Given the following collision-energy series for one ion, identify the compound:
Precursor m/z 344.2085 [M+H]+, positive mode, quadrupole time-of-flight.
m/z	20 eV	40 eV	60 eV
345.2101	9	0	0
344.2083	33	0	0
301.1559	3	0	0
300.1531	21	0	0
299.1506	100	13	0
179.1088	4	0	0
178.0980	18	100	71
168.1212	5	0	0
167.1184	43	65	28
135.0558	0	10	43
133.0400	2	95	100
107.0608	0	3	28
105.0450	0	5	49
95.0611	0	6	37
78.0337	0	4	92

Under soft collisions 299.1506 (C16H19N4O2+) leads; under hard collisions 133.0400 (C7H5N2O+) leads.
Question: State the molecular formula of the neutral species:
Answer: C18H25N5O2
Question: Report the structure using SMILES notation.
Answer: CCNC(=O)c1ccc(NCC2CCCOC2c2ccnn2C)nc1
Question: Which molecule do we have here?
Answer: N-ethyl-6-({[(2R,3S)-2-(1-methyl-1H-pyrazol-5-yl)oxan-3-yl]methyl}amino)pyridine-3-carboxamide
